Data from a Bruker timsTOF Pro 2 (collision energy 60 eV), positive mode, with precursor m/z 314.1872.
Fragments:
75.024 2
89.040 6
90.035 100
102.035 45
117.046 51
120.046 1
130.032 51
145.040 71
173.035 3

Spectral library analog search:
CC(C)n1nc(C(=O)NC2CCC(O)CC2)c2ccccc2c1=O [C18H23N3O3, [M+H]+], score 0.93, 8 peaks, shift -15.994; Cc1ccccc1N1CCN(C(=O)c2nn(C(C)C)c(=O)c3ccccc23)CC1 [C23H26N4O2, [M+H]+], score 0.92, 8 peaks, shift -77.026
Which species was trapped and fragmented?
[M+H]+
Calculate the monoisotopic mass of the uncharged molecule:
313.1790
Molecular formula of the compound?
C18H23N3O2
Fragment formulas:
145.040 C8H5N2O+; 130.032 C8H4NO+; 117.046 C7H5N2+; 90.035 C6H4N+
Which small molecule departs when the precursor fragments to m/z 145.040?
C10H19NO
Canonical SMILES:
CC(C)n1nc(C(=O)N2CCCC2(C)C)c2ccccc2c1=O
